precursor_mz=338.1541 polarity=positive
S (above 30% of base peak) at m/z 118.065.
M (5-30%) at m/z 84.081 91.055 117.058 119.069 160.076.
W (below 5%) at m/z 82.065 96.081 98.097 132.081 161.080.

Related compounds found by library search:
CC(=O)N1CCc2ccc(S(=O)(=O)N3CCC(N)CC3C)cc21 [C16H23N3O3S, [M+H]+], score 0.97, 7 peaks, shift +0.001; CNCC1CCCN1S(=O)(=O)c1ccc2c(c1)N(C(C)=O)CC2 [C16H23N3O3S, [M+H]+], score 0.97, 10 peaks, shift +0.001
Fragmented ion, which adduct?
[M+H]+
Give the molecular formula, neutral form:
C16H23N3O3S
Precursor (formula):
C16H24N3O3S+
Canonical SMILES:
CC(=O)N1CCc2ccc(S(=O)(=O)N3CCCCC3CN)cc21
Identify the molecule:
1-(6-{[2-(aminomethyl)piperidin-1-yl]sulfonyl}-2,3-dihydro-1H-indol-1-yl)ethan-1-one
Which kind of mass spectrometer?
Bruker timsTOF Pro 2
CE:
60 eV
Collision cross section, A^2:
176.2
